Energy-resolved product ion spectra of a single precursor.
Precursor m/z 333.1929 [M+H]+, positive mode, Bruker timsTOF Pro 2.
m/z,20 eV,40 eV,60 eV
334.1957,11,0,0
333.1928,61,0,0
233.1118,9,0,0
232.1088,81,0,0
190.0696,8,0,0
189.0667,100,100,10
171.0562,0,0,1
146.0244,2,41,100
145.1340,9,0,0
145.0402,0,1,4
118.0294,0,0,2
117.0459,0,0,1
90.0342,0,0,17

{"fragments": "232.1088 C12H14N3O2+; 189.0667 C10H9N2O2+", "formula": "C17H24N4O3", "smiles": "CCN(CC)C(=O)CN(C)c1nc2ccccc2c(=O)n1CCO"}
